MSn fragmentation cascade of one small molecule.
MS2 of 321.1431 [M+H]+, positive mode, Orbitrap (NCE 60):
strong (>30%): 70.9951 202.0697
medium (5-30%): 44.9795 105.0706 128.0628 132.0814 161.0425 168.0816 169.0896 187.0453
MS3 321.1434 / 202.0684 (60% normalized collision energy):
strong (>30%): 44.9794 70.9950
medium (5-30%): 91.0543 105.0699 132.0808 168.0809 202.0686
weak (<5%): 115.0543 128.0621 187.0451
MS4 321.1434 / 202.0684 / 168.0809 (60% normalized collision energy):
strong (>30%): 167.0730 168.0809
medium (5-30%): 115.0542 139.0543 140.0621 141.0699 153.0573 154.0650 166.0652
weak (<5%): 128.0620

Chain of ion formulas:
C17H22FN2OS+, minus C5H10FNO gives C12H12NS+, minus H2S gives C12H10N+
Candidate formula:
C17H21FN2OS
Annotated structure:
c1ccccc1CCc1nc(CN2CC(F)CC2CO)cs1
